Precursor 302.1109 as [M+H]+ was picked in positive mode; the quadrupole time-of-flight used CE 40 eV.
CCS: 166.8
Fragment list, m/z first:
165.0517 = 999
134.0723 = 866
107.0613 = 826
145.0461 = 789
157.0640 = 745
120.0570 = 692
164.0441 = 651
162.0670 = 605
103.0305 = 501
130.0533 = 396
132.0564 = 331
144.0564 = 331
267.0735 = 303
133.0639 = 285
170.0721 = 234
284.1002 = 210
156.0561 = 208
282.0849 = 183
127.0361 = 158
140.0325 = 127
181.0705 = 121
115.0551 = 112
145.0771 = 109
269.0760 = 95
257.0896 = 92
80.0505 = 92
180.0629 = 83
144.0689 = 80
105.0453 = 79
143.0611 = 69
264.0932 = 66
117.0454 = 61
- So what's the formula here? C16H13F2N3O
- Annotated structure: N#Cc1cccnc1N1CC(O)CC1c1ccc(F)c(F)c1
